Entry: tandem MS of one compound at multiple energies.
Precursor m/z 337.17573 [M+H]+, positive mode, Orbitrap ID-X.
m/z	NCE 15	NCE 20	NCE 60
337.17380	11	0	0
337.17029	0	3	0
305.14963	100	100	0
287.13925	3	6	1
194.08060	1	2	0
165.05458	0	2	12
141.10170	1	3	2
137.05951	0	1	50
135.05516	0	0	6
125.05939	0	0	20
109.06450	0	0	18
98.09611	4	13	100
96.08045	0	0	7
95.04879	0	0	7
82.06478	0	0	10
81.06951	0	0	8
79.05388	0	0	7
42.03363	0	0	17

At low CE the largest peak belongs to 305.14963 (C16H21N2O4+); by high CE, 98.09611 (C6H12N+) is largest.
Fragments	305.14963 C16H21N2O4+, 165.05458 C9H9O3+, 137.05951 C8H9O2+, 125.05939 C7H9O2+, 109.06450 C7H9O+, 98.09611 C6H12N+, 42.03363 C2H4N+
Formula	C17H24N2O5
Smiles	C(=O)(OC)N1CCC(CNC(=O)COc2cccc(OC)c2)CC1
